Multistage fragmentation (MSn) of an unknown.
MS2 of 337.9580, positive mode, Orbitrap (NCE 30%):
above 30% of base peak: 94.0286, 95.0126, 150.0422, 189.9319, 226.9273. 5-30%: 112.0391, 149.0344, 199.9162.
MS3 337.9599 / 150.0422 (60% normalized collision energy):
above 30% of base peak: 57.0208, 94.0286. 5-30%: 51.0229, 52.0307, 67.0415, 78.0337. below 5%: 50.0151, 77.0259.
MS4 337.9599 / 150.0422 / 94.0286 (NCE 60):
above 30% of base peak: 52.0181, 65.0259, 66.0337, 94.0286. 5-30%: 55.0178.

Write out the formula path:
C12H9BrN3O2S+, minus C5H3BrNS gives C7H6N2O2+
adduct: [M+H]+
formula: C12H8BrN3O2S
smiles: Brc1ccc(SCc2noc(-c3ccco3)n2)nc1
name: 5-bromo-2-({[5-(furan-2-yl)-1,2,4-oxadiazol-3-yl]methyl}sulfanyl)pyridine
